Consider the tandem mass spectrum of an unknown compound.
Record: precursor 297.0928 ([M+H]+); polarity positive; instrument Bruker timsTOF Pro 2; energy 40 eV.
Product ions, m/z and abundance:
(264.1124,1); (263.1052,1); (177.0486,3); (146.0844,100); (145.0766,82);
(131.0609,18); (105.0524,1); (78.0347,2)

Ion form [M+H]+; neutral M computed as 297.0928 - 1.0073 = 296.0855.
Of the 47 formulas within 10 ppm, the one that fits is C14H12N6S (+3.7 ppm, RDBE 12).
Fragment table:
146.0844 C9H10N2+, loss of C5H3N4S
145.0766 C9H9N2+, loss of C5H4N4S
131.0609 C8H7N2+, loss of C6H6N4S
These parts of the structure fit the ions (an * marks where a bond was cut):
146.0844 *Cc1c(C)nc2ccccn12
145.0766 *Cc1c(C)nc2ccccn12
131.0609 *c1c(C)nc2ccccn12
Compound: Nc1nc(SCc2c(C)nc3ccccn23)ncc1C#N; Formula: C14H12N6S
